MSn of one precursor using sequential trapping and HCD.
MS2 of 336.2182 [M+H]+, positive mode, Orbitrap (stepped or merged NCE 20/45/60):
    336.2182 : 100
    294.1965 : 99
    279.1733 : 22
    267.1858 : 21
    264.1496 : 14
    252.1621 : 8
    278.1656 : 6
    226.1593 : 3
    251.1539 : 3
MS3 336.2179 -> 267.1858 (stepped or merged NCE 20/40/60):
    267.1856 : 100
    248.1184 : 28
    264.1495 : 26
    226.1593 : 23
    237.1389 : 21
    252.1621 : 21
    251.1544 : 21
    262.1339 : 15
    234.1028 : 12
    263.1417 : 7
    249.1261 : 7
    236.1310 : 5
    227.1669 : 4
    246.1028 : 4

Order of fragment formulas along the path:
C20H26N5+ -(C2H3N3)-> C18H23N2+
FORMULA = C20H25N5
SMILES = CC(C)(C)c1ccnc(-c2cc(C(C)(C)C)cc(C(N)=NC#N)n2)c1
